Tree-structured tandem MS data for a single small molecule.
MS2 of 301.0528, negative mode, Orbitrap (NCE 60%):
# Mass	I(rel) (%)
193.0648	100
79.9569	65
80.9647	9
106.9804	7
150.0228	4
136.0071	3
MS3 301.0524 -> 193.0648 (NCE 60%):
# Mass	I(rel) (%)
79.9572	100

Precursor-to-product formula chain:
C8H17N2O6S2- -(C2H4O3S)-> C6H13N2O3S-
- Identify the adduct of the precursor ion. [M-H]-
- From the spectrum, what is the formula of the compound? C8H18N2O6S2
- What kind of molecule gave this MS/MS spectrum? Organoheterocyclic compounds > Diazinanes > Piperazines
- Structure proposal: O=S(=O)(O)CCN1CCN(CCS(=O)(=O)O)CC1
- Identity: PIPES
